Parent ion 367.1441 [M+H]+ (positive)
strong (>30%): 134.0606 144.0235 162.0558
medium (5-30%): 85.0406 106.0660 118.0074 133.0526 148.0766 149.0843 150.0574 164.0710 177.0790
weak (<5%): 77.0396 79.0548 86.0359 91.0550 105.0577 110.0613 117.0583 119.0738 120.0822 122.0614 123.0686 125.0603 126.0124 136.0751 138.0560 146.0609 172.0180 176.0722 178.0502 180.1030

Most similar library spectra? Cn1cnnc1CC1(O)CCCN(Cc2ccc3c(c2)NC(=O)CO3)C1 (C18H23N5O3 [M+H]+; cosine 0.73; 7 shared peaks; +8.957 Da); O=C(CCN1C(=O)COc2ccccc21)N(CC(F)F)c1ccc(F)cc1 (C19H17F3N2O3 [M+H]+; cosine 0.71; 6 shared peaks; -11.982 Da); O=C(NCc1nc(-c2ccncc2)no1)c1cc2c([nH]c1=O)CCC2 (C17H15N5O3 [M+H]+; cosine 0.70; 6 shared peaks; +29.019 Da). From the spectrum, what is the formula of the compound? C16H22N4O4S. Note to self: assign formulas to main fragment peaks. 162.0558 C9H8NO2+; 144.0235 C4H6N3OS+; 134.0606 C8H8NO+. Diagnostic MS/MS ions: 77.0396 = phenyl. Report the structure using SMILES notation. CCCn1c(O)nnc1SC(C)C(=O)Nc1ccc(OC)c(OC)c1. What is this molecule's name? N-(3,4-dimethoxyphenyl)-2-[(5-hydroxy-4-propyl-4H-1,2,4-triazol-3-yl)sulfanyl]propanamide. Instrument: Bruker timsTOF Pro 2. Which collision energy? 60 eV. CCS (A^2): 191.2.
